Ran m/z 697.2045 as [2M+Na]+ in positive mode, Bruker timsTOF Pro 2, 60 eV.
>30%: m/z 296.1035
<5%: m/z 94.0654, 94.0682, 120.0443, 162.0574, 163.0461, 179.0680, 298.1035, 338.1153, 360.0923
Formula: C18H15N3O4
Fragments: 296.1035 C16H14N3O3+, 94.0654 C6H8N+
Smiles: CC(=O)Nc1cccc(C(=O)Nc2ccc3c(c2)C(=O)N(C)C3=O)c1
